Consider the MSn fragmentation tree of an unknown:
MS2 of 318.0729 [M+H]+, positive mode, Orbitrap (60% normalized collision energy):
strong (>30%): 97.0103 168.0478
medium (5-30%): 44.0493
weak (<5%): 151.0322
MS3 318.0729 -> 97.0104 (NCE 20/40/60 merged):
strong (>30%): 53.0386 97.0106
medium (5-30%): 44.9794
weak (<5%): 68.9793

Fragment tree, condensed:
C15H16N3OS2+ -(C10H11N3OS)-> C5H5S+
Candidate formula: C15H15N3OS2. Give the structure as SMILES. O=C(Cc1cccs1)NCCn1ccc(-c2ccsc2)n1.
